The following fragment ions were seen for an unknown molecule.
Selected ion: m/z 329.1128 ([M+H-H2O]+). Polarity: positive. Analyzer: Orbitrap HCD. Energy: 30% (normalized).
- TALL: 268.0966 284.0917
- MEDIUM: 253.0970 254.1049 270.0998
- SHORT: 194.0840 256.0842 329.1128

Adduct [M+H-H2O]+ -> M = 329.1128 + 17.0033 = 346.1161 Da
Searched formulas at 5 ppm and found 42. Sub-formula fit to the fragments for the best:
C15H20F2N2O3S -0.5 ppm, 83%
C17H18N2O6 -1.2 ppm, 100%
C9H20ClFN6O5 -2.0 ppm, 99%
C10H18N8O4S -3.1 ppm, 54%
C10H24ClN4O5P -3.5 ppm, 53%
Taking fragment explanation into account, C17H18N2O6 ranks highest (-1.2 ppm; RDBE 10).
Annotated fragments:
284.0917 C16H14NO4+, loss of CH3NO
270.0998 C15H14N2O3+, loss of C2H3O2
268.0966 C16H14NO3+, loss of CH3NO2
254.1049 C15H14N2O2+, loss of C2H3O3
253.0970 C15H13N2O2+, loss of C2H4O3
Class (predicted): Hydropyridines
Identified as nifedipine (C17H18N2O6); SMILES: COC(=O)C1=C(C)NC(C)=C(C(=O)OC)C1c1ccccc1[N+](=O)[O-]
